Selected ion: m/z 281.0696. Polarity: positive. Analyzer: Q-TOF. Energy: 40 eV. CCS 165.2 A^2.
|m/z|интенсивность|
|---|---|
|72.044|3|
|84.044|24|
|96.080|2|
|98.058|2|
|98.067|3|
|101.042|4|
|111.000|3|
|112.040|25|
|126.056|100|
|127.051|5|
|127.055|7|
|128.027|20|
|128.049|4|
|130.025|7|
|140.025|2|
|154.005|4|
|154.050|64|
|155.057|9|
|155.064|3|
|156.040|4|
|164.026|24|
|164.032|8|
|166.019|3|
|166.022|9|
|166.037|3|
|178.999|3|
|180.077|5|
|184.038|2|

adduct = [M+H]+
neutral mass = 280.0615
precursor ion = C13H14ClN2O3+
fragments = 164.026 C9H7ClN+; 154.050 C7H8NO3+; 126.056 C6H8NO2+; 112.040 C5H6NO2+; 84.044 C4H6NO+
formula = C13H13ClN2O3
rdbe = 8
groups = amide, imide, benzene ring, aryl chloride
smiles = C1(=O)CCC(=O)N1CCC(=O)Nc1ccc(Cl)cc1
name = N-(4-chlorophenyl)-3-(2,5-dioxopyrrolidin-1-yl)propanamide
